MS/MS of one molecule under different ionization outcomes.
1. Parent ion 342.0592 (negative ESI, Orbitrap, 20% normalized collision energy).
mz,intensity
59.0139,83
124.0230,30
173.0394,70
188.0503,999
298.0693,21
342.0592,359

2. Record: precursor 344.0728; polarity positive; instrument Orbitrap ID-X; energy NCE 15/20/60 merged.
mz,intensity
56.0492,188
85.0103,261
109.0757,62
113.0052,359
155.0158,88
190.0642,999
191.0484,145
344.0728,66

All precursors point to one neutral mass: 343.0665 from 342.0592 as [M-H]-, 343.0655 from 344.0728 as [M+H]+.
Formula: C13H17N3O4S2
Fragments: from the [M-H]- precursor, 188.0503 C6H10N3O2S-, 173.0394 C6H9N2O2S-, 59.0139 C2H3O2-
Smiles: CCn1cc(S(=O)(=O)NC(CC(=O)O)c2ccsc2)nc1C
